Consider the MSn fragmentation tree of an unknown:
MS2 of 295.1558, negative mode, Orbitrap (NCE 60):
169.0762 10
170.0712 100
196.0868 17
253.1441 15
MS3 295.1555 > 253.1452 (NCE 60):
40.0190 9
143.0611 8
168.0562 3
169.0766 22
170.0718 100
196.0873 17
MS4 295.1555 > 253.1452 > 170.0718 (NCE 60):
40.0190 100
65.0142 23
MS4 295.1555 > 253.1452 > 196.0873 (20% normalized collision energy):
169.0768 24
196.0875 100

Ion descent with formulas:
C17H19N4O- -(C2H2O)-> C15H17N4- -(C5H9N)-> C10H8N3-
C17H19N4O- -(C2H2O)-> C15H17N4- -(C3H7N)-> C12H10N3-
1. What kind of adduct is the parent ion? [M-H]-
2. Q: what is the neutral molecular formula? C17H20N4O
3. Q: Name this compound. 1-{4-[(6-phenylpyrimidin-4-yl)amino]piperidin-1-yl}ethan-1-one
4. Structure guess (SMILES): CC(=O)N1CCC(Nc2cc(-c3ccccc3)ncn2)CC1
